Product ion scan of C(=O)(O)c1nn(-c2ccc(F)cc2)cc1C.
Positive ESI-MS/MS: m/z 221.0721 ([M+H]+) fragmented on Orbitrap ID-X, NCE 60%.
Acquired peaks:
122.040, 1000
123.035, 665
146.040, 639
148.055, 574
135.048, 536
113.039, 513
54.034, 484
160.043, 267
128.049, 232
155.060, 198
221.072, 183
164.050, 175
173.051, 125
121.044, 109
129.044, 106
203.061, 93
